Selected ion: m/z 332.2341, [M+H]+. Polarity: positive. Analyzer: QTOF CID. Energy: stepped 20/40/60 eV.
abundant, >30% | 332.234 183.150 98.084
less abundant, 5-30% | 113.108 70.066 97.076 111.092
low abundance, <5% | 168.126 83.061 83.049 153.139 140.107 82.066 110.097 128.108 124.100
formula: C19H29N3O2
name: N-(2,4-dimethylphenyl)-2-{4-[(oxolan-3-yl)methyl]piperazin-1-yl}acetamide
smiles: Cc1ccc(NC(=O)CN2CCN(CC3CCOC3)CC2)c(C)c1
